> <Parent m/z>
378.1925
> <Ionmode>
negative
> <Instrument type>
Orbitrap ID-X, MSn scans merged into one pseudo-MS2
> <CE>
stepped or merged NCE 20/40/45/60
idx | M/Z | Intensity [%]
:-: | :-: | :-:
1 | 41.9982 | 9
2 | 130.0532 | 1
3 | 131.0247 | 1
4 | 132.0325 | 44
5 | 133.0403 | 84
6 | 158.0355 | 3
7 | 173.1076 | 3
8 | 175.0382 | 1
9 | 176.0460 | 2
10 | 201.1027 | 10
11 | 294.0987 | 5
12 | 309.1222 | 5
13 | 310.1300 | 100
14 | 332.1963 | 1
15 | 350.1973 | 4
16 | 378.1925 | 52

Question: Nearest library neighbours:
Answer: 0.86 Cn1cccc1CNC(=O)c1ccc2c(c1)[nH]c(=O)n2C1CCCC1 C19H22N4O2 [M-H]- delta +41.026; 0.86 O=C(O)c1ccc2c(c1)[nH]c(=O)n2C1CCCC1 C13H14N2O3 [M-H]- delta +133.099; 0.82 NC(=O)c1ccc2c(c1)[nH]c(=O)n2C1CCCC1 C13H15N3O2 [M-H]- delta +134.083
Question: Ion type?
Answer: [M-H]-
Question: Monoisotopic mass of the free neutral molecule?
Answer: 379.2008
Question: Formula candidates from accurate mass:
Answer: C10H27F2N7O6 (+1.8 ppm), C21H25N5O2 (-2.8 ppm), C15H30ClF4N3O (-4.2 ppm), C18H34FNO2S2 (-4.5 ppm); 23 CHNOPSFCl formulas within 5 ppm
Question: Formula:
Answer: C21H25N5O2
Question: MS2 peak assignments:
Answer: 350.1973 C20H24N5O-; 310.1300 C16H16N5O2-; 309.1222 C16H15N5O2-; 294.0987 C15H12N5O2-; 201.1027 C12H13N2O-; 173.1076 C11H13N2-; 133.0403 C7H5N2O-; 41.9982 CNO-
Question: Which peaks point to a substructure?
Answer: 41.9982 = cyanate
Question: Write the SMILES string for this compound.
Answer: CN(C)c1cc(CNC(=O)c2ccc3c(c2)[nH]c(=O)n3C2CCCC2)ccn1
